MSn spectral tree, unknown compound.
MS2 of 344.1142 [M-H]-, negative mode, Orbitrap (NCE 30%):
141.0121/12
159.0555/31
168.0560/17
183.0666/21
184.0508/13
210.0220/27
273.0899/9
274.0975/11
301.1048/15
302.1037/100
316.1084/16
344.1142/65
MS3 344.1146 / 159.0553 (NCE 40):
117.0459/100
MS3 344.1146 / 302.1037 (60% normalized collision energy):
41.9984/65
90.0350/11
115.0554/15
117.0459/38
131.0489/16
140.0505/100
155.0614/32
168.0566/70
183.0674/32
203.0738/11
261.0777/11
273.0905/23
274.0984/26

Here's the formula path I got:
C19H14N5O2-, minus C2H2O gives C17H12N5O-
1. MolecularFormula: C19H15N5O2
2. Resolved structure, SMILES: CC(=O)Nc1cccc(-c2nc(-c3cccc(-c4ccn[nH]4)c3)no2)c1
3. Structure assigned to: N-(3-{3-[3-(1H-PYRAZOL-5-YL)PHENYL]-1,2,4-OXADIAZOL-5-YL}PHENYL)ACETAMIDE
